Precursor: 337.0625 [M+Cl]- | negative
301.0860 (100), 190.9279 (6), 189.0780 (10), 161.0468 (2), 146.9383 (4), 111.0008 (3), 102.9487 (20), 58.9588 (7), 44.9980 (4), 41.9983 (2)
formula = C15H15ClN4O
neutral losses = ClH (hydrogen chloride) to 301.0860
diagnostic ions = 41.9983 = cyanate
smiles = C1CCCN1c1ncc(NC(=O)c2cccc(Cl)c2)cn1
name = 3-CHLORO-N-[2-(PYRROLIDIN-1-YL)PYRIMIDIN-5-YL]BENZAMIDE
instrument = Orbitrap ID-X, MSn scans merged into one pseudo-MS2
collision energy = stepped or merged NCE 15/20/40/60
